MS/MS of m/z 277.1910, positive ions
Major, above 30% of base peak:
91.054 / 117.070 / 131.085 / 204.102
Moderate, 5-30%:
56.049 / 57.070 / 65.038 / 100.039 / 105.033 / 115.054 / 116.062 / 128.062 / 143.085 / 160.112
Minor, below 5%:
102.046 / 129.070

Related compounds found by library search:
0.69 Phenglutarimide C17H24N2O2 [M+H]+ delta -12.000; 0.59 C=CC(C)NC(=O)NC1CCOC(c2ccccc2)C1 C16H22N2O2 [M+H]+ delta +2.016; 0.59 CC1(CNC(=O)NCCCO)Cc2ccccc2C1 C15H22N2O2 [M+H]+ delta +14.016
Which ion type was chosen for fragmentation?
[M+H]+
Anyone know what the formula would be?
C16H24N2O2
What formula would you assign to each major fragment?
204.102 C12H14NO2+; 143.085 C11H11+; 131.085 C10H11+; 128.062 C10H8+; 117.070 C9H9+; 100.039 C4H6NO2+; 91.054 C7H7+; 56.049 C3H6N+
Q: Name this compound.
tert-butyl 4-amino-4-phenylpiperidine-1-carboxylate
Deduced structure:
CC(C)(C)OC(=O)N1CCC(N)(c2ccccc2)CC1
MS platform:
Orbitrap ID-X, MSn scans merged into one pseudo-MS2
Energy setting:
NCE 20/30/40/60 merged
